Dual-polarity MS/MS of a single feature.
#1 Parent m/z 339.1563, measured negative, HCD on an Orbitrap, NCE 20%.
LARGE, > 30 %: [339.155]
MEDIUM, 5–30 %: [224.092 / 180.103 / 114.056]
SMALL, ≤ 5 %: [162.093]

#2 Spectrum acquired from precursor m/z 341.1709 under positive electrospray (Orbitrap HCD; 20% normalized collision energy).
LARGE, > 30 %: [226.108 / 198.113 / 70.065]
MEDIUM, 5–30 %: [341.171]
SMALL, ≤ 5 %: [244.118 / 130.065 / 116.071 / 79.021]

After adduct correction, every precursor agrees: 340.1636 from 339.1563 as [M-H]-; 340.1636 from 341.1709 as [M+H]+.
1. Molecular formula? C16H24N2O6
2. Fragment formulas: from the [M+H]+ precursor, 226.108 C11H16NO4+, 198.113 C10H16NO3+, 116.071 C5H10NO2+, 70.065 C4H8N+
3. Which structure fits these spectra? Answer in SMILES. O=C(O)C1CCCN1C(=O)CCCCC(=O)N1CCCC1C(=O)O
4. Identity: Miridesap
